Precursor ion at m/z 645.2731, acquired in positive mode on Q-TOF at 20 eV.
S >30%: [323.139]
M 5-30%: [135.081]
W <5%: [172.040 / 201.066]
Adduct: [2M+H]+
Formula: C19H18N2O3
Precursor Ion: C38H37N4O6+
Fragments: 323.139 C19H19N2O3+, 172.040 C10H6NO2+, 135.081 C9H11O+
Smiles: COc1ccc(CNC(=O)c2c[nH]c(=O)c3ccccc23)cc1C
Name: N-[(4-methoxy-3-methylphenyl)methyl]-1-oxo-1,2-dihydroisoquinoline-4-carboxamide
